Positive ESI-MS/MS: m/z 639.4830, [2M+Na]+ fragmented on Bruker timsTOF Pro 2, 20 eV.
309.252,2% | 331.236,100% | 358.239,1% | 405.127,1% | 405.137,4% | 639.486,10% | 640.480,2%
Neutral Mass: 308.2464
Formula: C18H32N2O2
Fragments: 331.236 C18H32N2NaO2+
